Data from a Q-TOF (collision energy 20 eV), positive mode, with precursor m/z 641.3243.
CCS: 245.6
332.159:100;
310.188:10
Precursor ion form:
[2M+Na]+
Computed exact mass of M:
309.1689
Anyone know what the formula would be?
C15H23N3O4
How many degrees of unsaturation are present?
6
